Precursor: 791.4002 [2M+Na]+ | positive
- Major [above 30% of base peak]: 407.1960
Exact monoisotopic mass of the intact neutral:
384.2049
Which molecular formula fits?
C22H28N2O4
Instrument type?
Bruker timsTOF Pro 2
Which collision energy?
40 eV
Collision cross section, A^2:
277.2
